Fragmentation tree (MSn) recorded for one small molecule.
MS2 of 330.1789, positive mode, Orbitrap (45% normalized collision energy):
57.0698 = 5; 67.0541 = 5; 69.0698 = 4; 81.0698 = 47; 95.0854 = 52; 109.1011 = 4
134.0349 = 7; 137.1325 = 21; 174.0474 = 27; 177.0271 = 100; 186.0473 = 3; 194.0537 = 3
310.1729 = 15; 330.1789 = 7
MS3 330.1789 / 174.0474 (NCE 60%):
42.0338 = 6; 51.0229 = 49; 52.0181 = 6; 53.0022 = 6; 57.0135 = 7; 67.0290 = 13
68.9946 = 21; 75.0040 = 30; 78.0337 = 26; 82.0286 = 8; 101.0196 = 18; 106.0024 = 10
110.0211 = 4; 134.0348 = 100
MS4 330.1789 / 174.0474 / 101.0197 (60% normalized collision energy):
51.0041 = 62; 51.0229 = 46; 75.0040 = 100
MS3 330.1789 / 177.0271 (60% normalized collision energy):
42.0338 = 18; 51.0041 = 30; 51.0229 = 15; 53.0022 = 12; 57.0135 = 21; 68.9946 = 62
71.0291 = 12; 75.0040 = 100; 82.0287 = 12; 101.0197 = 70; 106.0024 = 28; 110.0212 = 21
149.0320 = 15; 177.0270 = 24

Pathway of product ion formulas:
C16H23F3N3O+, minus C10H17F gives C6H6F2N3O+
C16H23F3N3O+, minus C10H19N gives C6H4F3N2O+
Question: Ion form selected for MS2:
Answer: [M+H]+
Question: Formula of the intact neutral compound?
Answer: C16H22F3N3O
Question: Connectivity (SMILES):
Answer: Cn1ncc(C(=O)N2CC3(C)CC2CC(C)(C)C3)c1C(F)(F)F
